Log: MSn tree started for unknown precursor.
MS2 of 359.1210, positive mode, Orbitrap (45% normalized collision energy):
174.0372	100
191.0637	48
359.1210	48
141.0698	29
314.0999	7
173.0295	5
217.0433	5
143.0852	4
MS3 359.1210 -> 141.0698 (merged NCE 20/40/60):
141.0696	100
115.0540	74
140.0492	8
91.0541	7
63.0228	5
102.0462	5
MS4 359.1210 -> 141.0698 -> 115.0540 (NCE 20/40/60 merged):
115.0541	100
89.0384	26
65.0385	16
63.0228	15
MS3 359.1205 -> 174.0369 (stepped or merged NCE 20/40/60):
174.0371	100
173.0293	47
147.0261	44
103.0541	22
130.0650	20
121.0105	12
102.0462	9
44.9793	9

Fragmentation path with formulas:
C22H19N2OS+ -(C11H10N2OS)-> C11H9+ -(C2H2)-> C9H7+
C22H19N2OS+ -(C12H11NO)-> C10H8NS+
Fragmented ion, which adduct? [M+H]+. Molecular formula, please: C22H18N2OS. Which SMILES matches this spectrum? O=C(Cc1cccc2ccccc12)NCc1cncc(-c2ccsc2)c1.
